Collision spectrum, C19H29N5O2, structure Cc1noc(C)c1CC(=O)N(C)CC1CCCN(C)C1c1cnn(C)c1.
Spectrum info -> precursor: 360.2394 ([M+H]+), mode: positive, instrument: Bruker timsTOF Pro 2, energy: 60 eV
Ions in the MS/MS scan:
ion 95.0606: 100; ion 135.0920: 49; ion 94.0650: 25; ion 108.0804: 24; ion 120.0682: 20; ion 110.0963: 16; ion 119.0609: 14; ion 110.0604: 13; ion 107.0731: 11; ion 68.0497: 11; ion 77.0387: 11; ion 93.0450: 9.
